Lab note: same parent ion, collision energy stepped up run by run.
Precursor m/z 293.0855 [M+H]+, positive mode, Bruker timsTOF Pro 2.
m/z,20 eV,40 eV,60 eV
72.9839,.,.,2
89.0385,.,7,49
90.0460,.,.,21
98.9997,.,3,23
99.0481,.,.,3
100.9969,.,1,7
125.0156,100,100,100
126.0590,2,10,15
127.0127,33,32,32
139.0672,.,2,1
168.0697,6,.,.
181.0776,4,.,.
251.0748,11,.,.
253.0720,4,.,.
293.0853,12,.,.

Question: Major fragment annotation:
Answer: 251.0748 C13H13ClFN2+, 126.0590 C6H7FN2+, 125.0156 C7H6Cl+, 90.0460 C7H6+, 89.0385 C7H5+
Question: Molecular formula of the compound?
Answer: C15H14ClFN2O
Question: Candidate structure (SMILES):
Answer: CC(=O)Nc1cc(NCc2ccccc2Cl)ccc1F
